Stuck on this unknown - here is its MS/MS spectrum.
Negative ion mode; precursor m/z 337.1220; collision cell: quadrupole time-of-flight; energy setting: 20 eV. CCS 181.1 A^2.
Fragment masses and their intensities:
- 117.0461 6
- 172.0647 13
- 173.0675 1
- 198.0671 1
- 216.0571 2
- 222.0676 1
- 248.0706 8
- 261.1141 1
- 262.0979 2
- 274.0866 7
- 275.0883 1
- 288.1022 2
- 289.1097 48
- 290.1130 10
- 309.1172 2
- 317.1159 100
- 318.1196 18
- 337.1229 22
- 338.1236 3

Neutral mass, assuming [M-H]-: 337.1220 + 1.0073 = 338.1293 Da.
Mass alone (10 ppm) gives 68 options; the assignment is C17H15FN6O, error +0.4 ppm, RDBE 13.
Interpreting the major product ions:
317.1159 C17H13N6O-, loss of hydrogen fluoride (FH)
117.0461 C7H5N2-, loss of C10H9FN4O
Best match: N-[5-(5-cyclopropyl-1H-1,2,3,4-tetrazol-1-yl)-2-fluorophenyl]-6-methylpyridine-3-carboxamide (C17H15FN6O), SMILES Cc1ccc(C(=O)Nc2cc(-n3nnnc3C3CC3)ccc2F)cn1
